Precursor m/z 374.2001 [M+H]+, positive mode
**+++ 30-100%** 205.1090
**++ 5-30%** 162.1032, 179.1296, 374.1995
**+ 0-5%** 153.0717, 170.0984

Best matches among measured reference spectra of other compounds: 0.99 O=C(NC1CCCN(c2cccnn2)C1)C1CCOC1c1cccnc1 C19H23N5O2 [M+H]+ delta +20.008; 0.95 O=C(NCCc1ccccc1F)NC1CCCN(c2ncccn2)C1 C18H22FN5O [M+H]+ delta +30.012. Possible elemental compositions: C19H24FN5O2 (+3.8 ppm), C16H34ClFNO3P (-5.5 ppm), C14H22F3N9 (-5.9 ppm), C14H25ClFN9 (+6.1 ppm); 52 CHNOPSFCl formulas within 10 ppm. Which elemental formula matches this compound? C19H24FN5O2. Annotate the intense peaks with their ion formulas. 179.1296 C9H15N4+. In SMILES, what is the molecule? COc1ccc(CCNC(=O)NC2CCCN(c3ncccn3)C2)cc1F. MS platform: Bruker timsTOF Pro 2. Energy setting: 20 eV.
